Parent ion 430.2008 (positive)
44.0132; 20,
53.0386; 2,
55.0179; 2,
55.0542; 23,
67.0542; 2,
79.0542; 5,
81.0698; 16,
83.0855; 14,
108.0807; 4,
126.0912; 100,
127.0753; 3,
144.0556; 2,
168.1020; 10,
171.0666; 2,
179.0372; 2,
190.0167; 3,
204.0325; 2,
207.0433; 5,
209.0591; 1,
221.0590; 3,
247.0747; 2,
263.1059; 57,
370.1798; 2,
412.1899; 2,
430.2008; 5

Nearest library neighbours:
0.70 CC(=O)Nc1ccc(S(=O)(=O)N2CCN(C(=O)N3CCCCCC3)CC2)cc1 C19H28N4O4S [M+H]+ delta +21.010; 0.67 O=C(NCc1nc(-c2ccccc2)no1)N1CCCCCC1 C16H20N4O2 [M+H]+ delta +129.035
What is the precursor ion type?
[M+H]+
Composition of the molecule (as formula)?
C22H28ClN5O2
Notes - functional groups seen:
amide, pyridine, pyrazole, aryl chloride
Translate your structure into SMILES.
CC(=O)NC1CCCC(C(=O)Nc2cc(-c3cnn4c3CC(C)(C)C4)c(Cl)cn2)C1
Instrument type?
Orbitrap ID-X, MSn scans merged into one pseudo-MS2
Collision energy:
stepped or merged NCE 20/30/40/60
